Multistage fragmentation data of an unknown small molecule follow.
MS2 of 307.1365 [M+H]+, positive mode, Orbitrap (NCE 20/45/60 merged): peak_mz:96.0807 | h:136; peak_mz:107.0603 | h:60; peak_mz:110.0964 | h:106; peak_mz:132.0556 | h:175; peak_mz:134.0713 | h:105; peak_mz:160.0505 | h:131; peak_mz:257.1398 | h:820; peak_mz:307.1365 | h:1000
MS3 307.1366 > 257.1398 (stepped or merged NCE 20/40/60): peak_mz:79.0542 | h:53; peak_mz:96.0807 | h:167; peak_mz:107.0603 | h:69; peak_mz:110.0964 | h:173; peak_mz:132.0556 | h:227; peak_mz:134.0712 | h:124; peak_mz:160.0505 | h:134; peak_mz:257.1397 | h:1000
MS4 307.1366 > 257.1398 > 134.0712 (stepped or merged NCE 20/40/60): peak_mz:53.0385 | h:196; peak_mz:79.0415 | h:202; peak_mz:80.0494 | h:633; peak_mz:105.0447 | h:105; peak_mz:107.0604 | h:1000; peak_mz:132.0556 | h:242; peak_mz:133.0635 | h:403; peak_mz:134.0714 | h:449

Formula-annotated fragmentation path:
C15H17F2N4O+ -(CF2)-> C14H17N4O+ -(C7H9NO)-> C7H8N3+
formula	C15H16F2N4O
smiles	O=C(Cn1ncc2ncccc21)N1CCC2(CC1)CC2(F)F
